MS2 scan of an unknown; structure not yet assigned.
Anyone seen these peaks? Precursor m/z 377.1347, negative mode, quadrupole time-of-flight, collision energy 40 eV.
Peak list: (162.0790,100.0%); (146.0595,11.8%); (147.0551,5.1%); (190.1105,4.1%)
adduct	[M-H]-
formula	C17H17F3N6O
groups	amide, benzene ring, imidazole, pyrimidine, trifluoromethyl
smiles	CC(C(=O)Nc1ccccc1C(F)(F)F)n1cnc2c(N(C)C)ncnc21
